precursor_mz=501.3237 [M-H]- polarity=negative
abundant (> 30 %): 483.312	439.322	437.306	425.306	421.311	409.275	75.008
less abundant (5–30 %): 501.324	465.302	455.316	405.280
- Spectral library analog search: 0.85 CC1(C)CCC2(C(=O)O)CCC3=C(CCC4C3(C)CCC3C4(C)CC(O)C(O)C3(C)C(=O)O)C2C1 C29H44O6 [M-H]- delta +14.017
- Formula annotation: C30H46O6
- Composition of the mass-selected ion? C30H45O6-
- Can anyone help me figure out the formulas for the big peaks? 483.312 C30H43O5-, 455.316 C29H43O4-, 439.322 C29H43O3-, 437.306 C29H41O3-, 425.306 C28H41O3-, 421.311 C29H41O2-, 409.275 C27H37O3-, 405.280 C28H37O2-
- What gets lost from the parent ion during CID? H2O (water) to 483.312, CH2O2 (formic acid (or H2O + CO)) to 455.316
- What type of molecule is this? Prenol lipids
- Biosynthetic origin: Terpenoids / Triterpenoids
- What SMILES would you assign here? CC1(C)CCC2(C(=O)O)CCC3(C)C(=CCC4C5(C)CC(O)C(O)C(C)(C(=O)O)C5CCC43C)C2C1
- What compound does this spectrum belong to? Medicagenic acid
- Which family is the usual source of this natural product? Fabaceae
- Which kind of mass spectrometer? Orbitrap ID-X
- Collision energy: NCE 60%
